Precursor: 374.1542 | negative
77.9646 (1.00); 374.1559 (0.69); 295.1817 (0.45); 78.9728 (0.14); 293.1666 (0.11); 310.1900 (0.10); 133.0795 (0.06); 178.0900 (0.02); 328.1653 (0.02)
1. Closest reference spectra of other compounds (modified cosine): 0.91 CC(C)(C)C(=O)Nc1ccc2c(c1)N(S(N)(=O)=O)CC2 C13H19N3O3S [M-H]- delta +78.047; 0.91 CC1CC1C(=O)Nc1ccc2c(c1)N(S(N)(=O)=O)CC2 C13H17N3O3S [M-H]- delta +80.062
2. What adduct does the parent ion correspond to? [M-H]-
3. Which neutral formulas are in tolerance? C19H25N3O3S (-0.5 ppm), C19H23ClFN5 (-3.0 ppm), C14H31FNO5PS (-7.9 ppm); 81 CHNOPSFCl formulas within 10 ppm
4. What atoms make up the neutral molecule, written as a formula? C19H25N3O3S
5. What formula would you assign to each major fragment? 295.1817 C19H23N2O-; 78.9728 HNO2S-; 77.9646 NO2S-
6. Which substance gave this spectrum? N-(1-sulfamoyl-2,3-dihydro-1H-indol-6-yl)adamantane-2-carboxamide
7. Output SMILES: NS(=O)(=O)N1CCc2ccc(NC(=O)C3C4CC5CC(C4)CC3C5)cc21
8. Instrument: Bruker timsTOF Pro 2
9. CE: 40 eV
10. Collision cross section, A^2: 202.2
